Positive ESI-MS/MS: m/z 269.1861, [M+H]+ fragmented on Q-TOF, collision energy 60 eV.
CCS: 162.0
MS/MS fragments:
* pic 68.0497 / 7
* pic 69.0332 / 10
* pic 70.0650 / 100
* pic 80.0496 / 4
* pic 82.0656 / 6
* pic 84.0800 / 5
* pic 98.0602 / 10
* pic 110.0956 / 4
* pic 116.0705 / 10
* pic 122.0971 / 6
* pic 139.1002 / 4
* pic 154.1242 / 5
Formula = C14H24N2O3
Smiles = CC(C)CN1CCC(C(=O)N2CCCC2C(=O)O)C1
